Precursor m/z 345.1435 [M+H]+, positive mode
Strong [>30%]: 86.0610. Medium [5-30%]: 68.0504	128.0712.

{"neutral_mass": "344.1348", "candidate_formulas": "C14H24F3O4P (-0.6 ppm), C16H19F3N2O3 (+4.2 ppm), C11H20ClF3N6O (+6.7 ppm), C17H25ClO5 (-8.2 ppm), C16H22ClF5 (+9.3 ppm); 69 CHNOPSFCl formulas within 10 ppm", "formula": "C16H19F3N2O3", "fragments": "128.0712 C6H10NO2+; 86.0610 C4H8NO+; 68.0504 C4H6N+", "smiles": "CC(=O)N1CC(O)CC1C(=O)NC(c1cccc(C)c1)C(F)(F)F", "instrument": "Bruker timsTOF Pro 2", "collision_energy": "40 eV"}
